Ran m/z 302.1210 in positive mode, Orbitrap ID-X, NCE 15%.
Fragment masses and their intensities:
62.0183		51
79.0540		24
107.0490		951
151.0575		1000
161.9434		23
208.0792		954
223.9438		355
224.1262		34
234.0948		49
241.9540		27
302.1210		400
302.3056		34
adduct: [M+H-H2O]+
formula: C17H21NO3S
smiles: c1ccoc1C(O)CCNC(=O)C1(c2cccs2)CCCC1
